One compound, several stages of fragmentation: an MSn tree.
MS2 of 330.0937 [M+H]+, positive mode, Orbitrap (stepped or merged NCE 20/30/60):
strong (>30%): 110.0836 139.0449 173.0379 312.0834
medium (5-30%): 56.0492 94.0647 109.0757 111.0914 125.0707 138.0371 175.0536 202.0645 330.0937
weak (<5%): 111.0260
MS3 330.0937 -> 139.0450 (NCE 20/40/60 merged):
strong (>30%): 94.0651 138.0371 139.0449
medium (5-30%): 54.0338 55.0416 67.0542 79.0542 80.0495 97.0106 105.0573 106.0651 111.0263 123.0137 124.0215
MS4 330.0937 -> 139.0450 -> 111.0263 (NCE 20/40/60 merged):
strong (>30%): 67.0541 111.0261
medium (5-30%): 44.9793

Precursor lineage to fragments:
C13H20N3O3S2+ -(C6H11N2O3S)-> C7H9NS+ -(CH2N)-> C6H7S+
Top-ranked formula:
C13H19N3O3S2
Structure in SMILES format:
O=S(=O)(NCC(C)(O)c1cccs1)c1c(C)nn(C)c1C
